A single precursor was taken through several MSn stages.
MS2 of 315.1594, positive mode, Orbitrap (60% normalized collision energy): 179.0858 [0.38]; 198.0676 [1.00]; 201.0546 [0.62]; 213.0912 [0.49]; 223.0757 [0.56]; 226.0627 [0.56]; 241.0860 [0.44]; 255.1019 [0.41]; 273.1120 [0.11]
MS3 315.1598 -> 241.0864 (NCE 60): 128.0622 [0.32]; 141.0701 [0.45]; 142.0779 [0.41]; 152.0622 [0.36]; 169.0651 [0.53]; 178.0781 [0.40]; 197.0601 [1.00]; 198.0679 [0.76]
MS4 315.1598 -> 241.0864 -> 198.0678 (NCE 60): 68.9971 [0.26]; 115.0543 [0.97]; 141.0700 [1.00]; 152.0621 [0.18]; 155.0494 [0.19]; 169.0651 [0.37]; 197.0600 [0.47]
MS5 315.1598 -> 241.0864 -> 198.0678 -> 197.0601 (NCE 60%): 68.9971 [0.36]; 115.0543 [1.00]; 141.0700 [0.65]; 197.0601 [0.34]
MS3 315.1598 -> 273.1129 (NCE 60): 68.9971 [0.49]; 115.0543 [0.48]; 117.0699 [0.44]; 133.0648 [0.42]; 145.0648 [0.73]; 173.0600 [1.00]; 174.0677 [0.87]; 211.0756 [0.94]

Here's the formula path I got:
C19H23O4+ -(C4H10O)-> C15H13O3+ -(C2H3O)-> C13H10O2+ -(H)-> C13H9O2+
C19H23O4+ -(C3H6)-> C16H17O4+
ADDUCT	[M+H]+
FORMULA	C19H22O4
CLASS	Coumarins and derivatives / Furanocoumarins
SMILES	C=CC(C)(C)c1cc2cc3c(cc2oc1=O)OC(C(C)(C)O)C3
NAME	Rutamarin alcohol
